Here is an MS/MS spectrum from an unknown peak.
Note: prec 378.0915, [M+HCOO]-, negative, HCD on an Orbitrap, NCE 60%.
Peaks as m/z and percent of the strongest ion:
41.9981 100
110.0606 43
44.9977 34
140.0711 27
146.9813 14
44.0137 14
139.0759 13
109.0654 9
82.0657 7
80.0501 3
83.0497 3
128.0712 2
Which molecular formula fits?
C15H18ClF2NO3
Annotated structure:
O=C(NC(CCO)C1CCOCC1)c1cc(F)c(F)cc1Cl
